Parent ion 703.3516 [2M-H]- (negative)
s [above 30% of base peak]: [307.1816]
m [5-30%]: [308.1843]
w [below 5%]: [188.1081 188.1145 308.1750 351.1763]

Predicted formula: C21H24N2O3
Which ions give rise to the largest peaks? 307.1816 C20H23N2O-
In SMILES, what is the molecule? O=C(NC(C(=O)O)c1ccccc1)C1CCCN(Cc2ccccc2)C1
Instrument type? Bruker timsTOF Pro 2
Energy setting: 40 eV
CCS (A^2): 263.7
